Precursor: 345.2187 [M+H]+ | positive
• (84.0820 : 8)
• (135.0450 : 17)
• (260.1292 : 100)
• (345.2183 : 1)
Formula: C20H28N2O3
Smiles: O=C(CCc1cccc2c1OCO2)N1CCCC1CN1CCCCC1
Instrument: Bruker timsTOF Pro 2
Collision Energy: 40 eV
Ccs: 176.4
